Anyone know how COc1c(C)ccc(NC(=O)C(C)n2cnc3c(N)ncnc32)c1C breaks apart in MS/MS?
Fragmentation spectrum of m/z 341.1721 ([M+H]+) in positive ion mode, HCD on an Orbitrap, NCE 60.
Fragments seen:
191.0941:6 <C11H13NO2+>|178.1224:6 <C11H16NO+>|176.0702:18 <C10H10NO2+>|
163.0984:7|162.0769:18 <C7H8N5+>|160.0751:3 <C10H10NO+>|
148.0752:13 <C9H10NO+>|148.0612:6 <C6H6N5+>|147.1042:3 <C10H13N+>|
146.0960:3 <C10H12N+>|137.0457:3|136.0613:100 <C5H6N5+>|
119.0346:4 <C5H3N4+>
